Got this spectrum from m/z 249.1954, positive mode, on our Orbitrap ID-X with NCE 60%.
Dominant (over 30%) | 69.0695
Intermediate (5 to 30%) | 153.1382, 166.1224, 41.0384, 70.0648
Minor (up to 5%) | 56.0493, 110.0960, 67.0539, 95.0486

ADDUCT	[M+H-H2O]+
NEUTRAL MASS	266.1994
CANDIDATE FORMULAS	C10H27ClN6 (+0.4 ppm), C15H26N2O2 (-2.8 ppm), C8H23FN8O (+3.0 ppm)
FORMULA	C15H26N2O2
FRAGMENTS	166.1224 C10H16NO+, 153.1382 C9H17N2+, 110.0960 C7H12N+, 70.0648 C4H8N+, 69.0695 C5H9+, 67.0539 C5H7+, 56.0493 C3H6N+, 41.0384 C3H5+
GROUPS	amide, alcohol, tertiary amine, piperazine
SMILES	O=C(C1CCCC1)N1CCN(CC(O)C2CC2)CC1
